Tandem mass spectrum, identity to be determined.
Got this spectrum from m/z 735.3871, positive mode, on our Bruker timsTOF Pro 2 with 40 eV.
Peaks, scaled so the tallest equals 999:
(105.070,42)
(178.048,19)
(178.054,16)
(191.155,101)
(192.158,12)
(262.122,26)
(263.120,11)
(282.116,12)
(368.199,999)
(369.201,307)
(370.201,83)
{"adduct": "[2M+H]+", "precursor_ion": "C42H51N6O6+", "formula": "C21H25N3O3", "groups": "amide; phenol; tertiary amine; benzene ring; piperazine", "name": "N-(4-hydroxy-3-{4-[(3-methylphenyl)methyl]piperazine-1-carbonyl}phenyl)acetamide", "smiles": "c1(C(=O)N2CCN(Cc3cccc(C)c3)CC2)cc(NC(C)=O)ccc1O"}
